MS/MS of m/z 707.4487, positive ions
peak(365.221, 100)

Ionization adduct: [2M+Na]+
Suggest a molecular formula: C21H30N2O2
What's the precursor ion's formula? C42H60N4NaO4+
MS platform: Bruker timsTOF Pro 2
Which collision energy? 20 eV
CCS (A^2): 282.8
